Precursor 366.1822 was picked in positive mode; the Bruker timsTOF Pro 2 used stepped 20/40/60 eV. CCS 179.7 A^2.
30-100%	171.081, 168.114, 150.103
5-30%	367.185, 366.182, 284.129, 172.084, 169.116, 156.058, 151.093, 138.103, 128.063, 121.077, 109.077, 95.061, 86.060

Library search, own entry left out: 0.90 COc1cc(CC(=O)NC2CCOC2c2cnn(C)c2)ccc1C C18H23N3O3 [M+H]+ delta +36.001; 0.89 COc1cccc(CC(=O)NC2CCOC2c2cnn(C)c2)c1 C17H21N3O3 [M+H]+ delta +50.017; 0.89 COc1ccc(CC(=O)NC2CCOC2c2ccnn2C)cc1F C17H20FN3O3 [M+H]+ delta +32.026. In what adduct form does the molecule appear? [M+H]+. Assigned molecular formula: C21H23N3O3. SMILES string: COc1ccc2cccc(CC(=O)NC3CCOC3c3cnn(C)c3)c2c1.
